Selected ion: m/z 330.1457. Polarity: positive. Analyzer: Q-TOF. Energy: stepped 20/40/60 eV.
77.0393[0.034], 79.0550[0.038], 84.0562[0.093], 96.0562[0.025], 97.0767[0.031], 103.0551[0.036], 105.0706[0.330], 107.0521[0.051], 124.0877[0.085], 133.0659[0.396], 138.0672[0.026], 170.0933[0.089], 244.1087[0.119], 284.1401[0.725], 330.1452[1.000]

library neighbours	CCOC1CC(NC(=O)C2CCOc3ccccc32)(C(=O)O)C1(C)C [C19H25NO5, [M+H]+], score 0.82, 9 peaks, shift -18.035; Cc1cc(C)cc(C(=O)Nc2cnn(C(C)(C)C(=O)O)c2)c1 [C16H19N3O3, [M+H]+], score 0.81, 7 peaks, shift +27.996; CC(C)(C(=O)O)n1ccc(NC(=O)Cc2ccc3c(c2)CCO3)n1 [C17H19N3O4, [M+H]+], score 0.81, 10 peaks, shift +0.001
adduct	[M+H]+
candidate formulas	C10H16F5N7 (-0.9 ppm), C17H19N3O4 (+2.6 ppm), C9H23N5O6S (+4.6 ppm), C10H24N3O7P (+9.8 ppm); 47 CHNOPSFCl formulas within 10 ppm
formula	C17H19N3O4
fragments	284.1401 C16H18N3O2+; 244.1087 C13H14N3O2+; 170.0933 C7H12N3O2+; 133.0659 C9H9O+; 124.0877 C6H10N3+; 105.0706 C8H9+; 84.0562 C3H6N3+; 79.0550 C6H7+
neutral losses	CH2O2 (formic acid (or H2O + CO)) to 284.1401
groups	carboxylic acid; amide; benzene ring; pyrazole
smiles	c12ccccc1OCC(C(=O)Nc1cnn(C(C)(C)C(=O)O)c1)C2
